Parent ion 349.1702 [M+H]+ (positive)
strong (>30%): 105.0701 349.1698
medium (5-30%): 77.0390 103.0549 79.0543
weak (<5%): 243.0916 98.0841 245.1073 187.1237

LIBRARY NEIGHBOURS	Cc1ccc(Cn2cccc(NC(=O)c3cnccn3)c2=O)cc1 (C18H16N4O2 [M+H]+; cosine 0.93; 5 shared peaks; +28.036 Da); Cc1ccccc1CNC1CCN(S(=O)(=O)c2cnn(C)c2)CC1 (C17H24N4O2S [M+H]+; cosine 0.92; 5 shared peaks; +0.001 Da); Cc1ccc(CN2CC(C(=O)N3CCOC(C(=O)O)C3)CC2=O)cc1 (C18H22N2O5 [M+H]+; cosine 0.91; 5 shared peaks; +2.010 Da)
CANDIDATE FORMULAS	C17H24N4O2S (+2.7 ppm), C16H26ClFN2O3 (+3.8 ppm), C11H26F2N4O4S (-3.9 ppm), C14H20N8O3 (-8.4 ppm); 55 CHNOPSFCl formulas within 10 ppm
FORMULA	C17H24N4O2S
PRECURSOR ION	C17H25N4O2S+
FRAGMENTS	105.0701 C8H9+; 103.0549 C8H7+; 77.0390 C6H5+
SMILES	Cc1ccc(CN2CCCN(S(=O)(=O)c3cnn(C)c3)CC2)cc1
INSTRUMENT	Bruker timsTOF Pro 2
COLLISION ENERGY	20/40/60 eV combined
CCS	181.8
